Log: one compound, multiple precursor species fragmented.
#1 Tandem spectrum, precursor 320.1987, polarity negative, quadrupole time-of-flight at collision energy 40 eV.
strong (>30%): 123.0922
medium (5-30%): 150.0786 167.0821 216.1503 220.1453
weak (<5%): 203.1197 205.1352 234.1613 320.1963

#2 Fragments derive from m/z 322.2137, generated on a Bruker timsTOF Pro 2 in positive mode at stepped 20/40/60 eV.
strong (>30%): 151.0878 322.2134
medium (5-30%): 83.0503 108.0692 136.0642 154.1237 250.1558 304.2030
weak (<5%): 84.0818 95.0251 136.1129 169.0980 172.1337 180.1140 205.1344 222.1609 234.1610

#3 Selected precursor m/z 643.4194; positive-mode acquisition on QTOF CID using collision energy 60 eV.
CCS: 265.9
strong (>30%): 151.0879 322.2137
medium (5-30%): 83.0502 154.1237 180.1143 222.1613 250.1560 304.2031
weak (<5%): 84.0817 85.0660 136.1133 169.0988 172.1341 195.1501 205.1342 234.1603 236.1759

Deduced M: 321.2060 from 320.1987 as [M-H]-; 321.2064 from 322.2137 as [M+H]+; 321.2061 from 643.4194 as [2M+H]+.
1. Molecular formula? C17H27N3O3
2. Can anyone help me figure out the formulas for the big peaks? from the [M-H]- precursor, 234.1613 C13H20N3O-; 220.1453 C12H18N3O-; 216.1503 C13H18N3-; 150.0786 C8H10N2O-; 123.0922 C7H11N2-
3. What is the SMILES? CC1(C)CN(C(=O)c2cc(C(C)(C)C)n[nH]2)CC2(CCOC2)O1
4. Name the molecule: 9-(3-tert-butyl-1H-pyrazole-5-carbonyl)-7,7-dimethyl-2,6-dioxa-9-azaspiro[4.5]decane
